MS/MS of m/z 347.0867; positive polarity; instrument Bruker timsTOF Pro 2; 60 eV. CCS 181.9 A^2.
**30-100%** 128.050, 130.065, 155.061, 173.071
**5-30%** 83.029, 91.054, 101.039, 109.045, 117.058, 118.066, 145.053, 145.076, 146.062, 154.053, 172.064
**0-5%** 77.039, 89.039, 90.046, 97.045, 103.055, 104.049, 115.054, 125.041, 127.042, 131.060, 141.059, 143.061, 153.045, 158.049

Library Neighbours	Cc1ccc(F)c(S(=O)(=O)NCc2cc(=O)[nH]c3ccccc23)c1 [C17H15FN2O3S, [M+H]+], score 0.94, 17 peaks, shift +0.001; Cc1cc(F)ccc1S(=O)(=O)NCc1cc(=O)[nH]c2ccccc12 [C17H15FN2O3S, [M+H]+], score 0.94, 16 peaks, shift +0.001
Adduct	[M+H]+
Neutral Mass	346.0787
Formula	C17H15FN2O3S
Fragments	173.071 C10H9N2O+, 155.061 C10H7N2+, 145.076 C9H9N2+, 130.065 C9H8N+, 128.050 C9H6N+, 118.066 C8H8N+, 117.058 C8H7N+, 109.045 C7H6F+
Rdbe	11
Smiles	Cc1ccc(S(=O)(=O)NCc2cc(=O)[nH]c3ccccc23)c(F)c1
